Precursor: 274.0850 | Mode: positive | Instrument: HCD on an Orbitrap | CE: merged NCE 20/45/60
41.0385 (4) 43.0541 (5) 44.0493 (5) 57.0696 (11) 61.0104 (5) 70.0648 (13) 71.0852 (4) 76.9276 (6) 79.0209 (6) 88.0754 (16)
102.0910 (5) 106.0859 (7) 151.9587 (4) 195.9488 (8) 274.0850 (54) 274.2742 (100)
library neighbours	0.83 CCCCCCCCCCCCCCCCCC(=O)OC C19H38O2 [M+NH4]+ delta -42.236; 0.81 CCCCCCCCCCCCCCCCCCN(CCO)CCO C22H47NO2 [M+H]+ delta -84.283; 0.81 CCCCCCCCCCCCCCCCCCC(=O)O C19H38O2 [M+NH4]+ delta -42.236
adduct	[M+Na]+
candidate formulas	C13H14FNO3 (0.0 ppm), C10H19Cl2N3 (+0.7 ppm), C11H16F3NS (+0.9 ppm), C6H14FN7OS (-2.7 ppm), C7H15FN5O2P (+4.1 ppm); 9 CHNOPSFCl formulas within 5 ppm
formula	C13H14FNO3
smiles	O=C(O)C1CCCN(C(=O)c2ccccc2F)C1
